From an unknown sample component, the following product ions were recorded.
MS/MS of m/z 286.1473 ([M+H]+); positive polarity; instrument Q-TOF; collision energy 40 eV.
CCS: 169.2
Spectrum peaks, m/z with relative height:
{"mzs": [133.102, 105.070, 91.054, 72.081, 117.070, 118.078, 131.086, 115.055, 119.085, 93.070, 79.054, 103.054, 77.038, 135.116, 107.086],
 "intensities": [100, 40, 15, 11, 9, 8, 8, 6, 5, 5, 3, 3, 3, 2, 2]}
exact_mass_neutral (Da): 285.1399
Precursor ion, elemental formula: C14H24NO3S+
Determine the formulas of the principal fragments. 133.102 C10H13+; 117.070 C9H9+; 72.081 C4H10N+
Write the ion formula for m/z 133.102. C10H13+
Mass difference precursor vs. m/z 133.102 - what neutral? C4H11NO3S
Do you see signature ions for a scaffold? 77.038 = phenyl
Elemental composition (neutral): C14H23NO3S
Calc. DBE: 4
Functional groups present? alcohol; sulfonamide; benzene ring
Deduced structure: CCC(CO)NS(=O)(=O)c1c(C)c(C)cc(C)c1C
Identified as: N-(1-hydroxybutan-2-yl)-2,3,5,6-tetramethylbenzene-1-sulfonamide
